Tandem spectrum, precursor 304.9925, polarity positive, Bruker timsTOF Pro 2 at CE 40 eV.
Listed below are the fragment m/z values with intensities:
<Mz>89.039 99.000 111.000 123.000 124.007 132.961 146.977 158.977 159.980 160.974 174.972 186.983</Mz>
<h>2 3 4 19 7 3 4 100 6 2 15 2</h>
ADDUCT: [M+H]+
NEUTRAL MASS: 303.9840
PRECURSOR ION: C11H11Cl2N2O2S+
FRAGMENTS: 158.977 C7H5Cl2+, 146.977 C6H5Cl2+, 123.000 C7H4Cl+, 111.000 C6H4Cl+
FORMULA: C11H10Cl2N2O2S
GROUPS: benzene ring, imidazole, aryl chloride
SMILES: Cc1c(Cl)ccc(S(=O)(=O)n2ccnc2C)c1Cl
NAME: 1-(2,4-dichloro-3-methylbenzenesulfonyl)-2-methyl-1H-imidazole
